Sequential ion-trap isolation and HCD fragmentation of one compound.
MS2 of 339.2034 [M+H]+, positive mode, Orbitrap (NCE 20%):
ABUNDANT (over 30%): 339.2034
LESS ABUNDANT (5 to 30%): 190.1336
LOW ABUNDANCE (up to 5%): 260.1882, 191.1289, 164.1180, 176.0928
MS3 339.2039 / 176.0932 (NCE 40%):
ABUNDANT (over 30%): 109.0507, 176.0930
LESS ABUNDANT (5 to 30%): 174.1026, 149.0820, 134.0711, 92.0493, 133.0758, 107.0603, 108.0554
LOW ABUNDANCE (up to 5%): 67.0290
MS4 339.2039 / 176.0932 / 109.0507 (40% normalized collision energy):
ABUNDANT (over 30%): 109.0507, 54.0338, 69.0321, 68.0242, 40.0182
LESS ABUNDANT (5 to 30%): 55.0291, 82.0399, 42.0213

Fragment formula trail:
C17H23N8+, minus C9H13N3 gives C8H10N5+
Molecular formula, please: C17H22N8. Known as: 2,4,5-trimethyl-6-(4-{5-methyl-[1,2,4]triazolo[1,5-a]pyrimidin-7-yl}piperazin-1-yl)pyrimidine. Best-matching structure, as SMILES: Cc1cc(N2CCN(c3nc(C)nc(C)c3C)CC2)n2ncnc2n1.
